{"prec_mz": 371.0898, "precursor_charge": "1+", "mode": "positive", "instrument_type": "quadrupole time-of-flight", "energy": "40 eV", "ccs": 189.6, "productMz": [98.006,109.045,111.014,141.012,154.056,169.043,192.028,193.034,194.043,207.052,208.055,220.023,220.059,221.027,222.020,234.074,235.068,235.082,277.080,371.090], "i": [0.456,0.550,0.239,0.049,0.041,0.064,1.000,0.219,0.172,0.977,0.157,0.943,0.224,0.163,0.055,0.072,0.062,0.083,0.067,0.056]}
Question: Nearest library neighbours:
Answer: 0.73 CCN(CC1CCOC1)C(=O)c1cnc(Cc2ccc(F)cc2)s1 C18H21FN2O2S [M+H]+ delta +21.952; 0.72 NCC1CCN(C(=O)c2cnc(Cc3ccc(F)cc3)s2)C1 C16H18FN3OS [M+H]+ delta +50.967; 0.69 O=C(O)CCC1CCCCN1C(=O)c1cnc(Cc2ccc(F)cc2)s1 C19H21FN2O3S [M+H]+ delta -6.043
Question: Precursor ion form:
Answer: [M+H]+
Question: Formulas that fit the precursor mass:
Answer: C16H19FN2O3S2 (+1.1 ppm), C9H17ClFN8O3P (-2.3 ppm), C14H16FN4O5P (-4.6 ppm); 161 CHNOPSFCl formulas within 10 ppm
Question: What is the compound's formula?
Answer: C16H19FN2O3S2
Question: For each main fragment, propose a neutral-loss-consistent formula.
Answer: 220.023 C11H7FNOS+; 194.043 C10H9FNS+; 192.028 C10H7FNS+; 109.045 C7H6F+; 98.006 C4H4NS+
Question: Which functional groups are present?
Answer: amide; sulfone; benzene ring; thiazole; aryl fluoride
Question: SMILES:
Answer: C(C(C)NC(=O)c1cnc(Cc2ccc(F)cc2)s1)S(=O)(=O)CC
